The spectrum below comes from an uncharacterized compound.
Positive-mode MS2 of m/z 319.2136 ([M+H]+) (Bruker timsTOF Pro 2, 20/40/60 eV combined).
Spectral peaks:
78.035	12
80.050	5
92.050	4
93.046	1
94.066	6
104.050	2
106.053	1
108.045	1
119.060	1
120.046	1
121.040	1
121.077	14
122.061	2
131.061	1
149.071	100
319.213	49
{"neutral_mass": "318.2056", "fragments": "149.071 C8H9N2O+, 121.077 C7H9N2+, 78.035 C5H4N+", "formula": "C17H26N4O2", "smiles": "CN(C)c1ncccc1C(=O)N1CC(CN)C2(CCOCC2)C1"}
